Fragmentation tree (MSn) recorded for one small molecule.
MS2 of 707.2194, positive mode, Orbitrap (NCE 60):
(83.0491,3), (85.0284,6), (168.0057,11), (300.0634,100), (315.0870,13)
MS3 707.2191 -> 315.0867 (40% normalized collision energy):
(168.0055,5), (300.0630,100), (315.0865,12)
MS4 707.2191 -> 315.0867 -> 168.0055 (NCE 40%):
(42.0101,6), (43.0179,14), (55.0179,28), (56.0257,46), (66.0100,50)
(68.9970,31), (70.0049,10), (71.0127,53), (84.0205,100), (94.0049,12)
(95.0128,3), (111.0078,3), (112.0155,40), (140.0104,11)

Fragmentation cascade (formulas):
C33H39O17+ -(C16H24O11)-> C17H15O6+ -(C10H11O)-> C7H4O5+
Q: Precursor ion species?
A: [M+H]+
Q: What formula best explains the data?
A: C33H38O17
Q: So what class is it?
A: Flavonoids / Flavonoid glycosides
Q: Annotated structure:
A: COc1ccc(-c2cc(=O)c3c(O)c(OC)c(OC4OC(COC5OC(C)C(O)C(OC(C)=O)C5OC(C)=O)C(O)C(O)C4O)cc3o2)cc1
Q: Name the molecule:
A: Isolinariinn C
